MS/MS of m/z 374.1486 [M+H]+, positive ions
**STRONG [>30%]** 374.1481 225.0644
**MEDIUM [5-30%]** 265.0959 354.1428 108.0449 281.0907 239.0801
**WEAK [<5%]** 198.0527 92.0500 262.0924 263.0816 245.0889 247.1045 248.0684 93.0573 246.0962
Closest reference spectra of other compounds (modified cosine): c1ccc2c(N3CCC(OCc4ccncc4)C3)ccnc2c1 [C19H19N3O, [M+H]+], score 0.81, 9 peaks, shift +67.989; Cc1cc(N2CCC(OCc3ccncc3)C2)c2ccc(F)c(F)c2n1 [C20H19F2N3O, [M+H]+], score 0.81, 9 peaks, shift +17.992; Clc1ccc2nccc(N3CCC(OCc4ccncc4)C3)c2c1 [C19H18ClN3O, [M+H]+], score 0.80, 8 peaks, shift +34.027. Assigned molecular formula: C20H18F3N3O. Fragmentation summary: 354.1428 C20H18F2N3O+, 281.0907 C14H12F3N2O+, 265.0959 C14H12F3N2+, 239.0801 C12H10F3N2+, 225.0644 C11H8F3N2+, 108.0449 C6H6NO+. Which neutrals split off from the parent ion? FH (hydrogen fluoride) to 354.1428. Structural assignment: c1cnccc1COC1CCN(c2ccnc3cc(C(F)(F)F)ccc23)C1. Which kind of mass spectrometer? Bruker timsTOF Pro 2. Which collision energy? 40 eV. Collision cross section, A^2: 174.2.
